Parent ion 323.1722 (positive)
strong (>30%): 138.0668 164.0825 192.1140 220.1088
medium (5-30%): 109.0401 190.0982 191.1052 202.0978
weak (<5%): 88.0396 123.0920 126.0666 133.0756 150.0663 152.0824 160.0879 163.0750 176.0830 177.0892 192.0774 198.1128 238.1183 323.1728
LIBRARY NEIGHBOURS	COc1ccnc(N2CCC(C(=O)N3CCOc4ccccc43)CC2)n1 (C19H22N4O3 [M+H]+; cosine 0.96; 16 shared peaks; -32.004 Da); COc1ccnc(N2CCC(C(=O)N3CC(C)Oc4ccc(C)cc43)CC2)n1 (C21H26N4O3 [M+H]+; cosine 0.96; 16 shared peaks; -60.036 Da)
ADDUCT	[M+H]+
CANDIDATE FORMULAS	C15H22N4O4 (+2.5 ppm), C14H27ClN2O4 (-3.1 ppm), C10H22F4N4O3 (+6.6 ppm); 27 CHNOPSFCl formulas within 10 ppm
FORMULA	C15H22N4O4
PRECURSOR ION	C15H23N4O4+
SMILES	C(=O)(O)CCN(C)C(=O)C1CCN(c2nccc(OC)n2)CC1
NAME	3-{1-[1-(4-methoxypyrimidin-2-yl)piperidin-4-yl]-N-methylformamido}propanoic acid
INSTRUMENT	Bruker timsTOF Pro 2
COLLISION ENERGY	40 eV
